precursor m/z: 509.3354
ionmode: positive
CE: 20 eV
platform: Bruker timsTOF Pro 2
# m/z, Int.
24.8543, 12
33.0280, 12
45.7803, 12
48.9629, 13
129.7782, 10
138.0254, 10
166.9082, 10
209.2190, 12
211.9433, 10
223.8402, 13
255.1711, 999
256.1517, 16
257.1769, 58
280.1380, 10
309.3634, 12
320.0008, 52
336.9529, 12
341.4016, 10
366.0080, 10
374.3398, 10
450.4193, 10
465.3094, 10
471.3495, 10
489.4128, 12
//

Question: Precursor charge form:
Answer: [2M+H]+
Question: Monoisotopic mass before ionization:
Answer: 254.1630
Question: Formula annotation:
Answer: C13H22N2O3
Question: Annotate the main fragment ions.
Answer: 255.1711 C13H23N2O3+
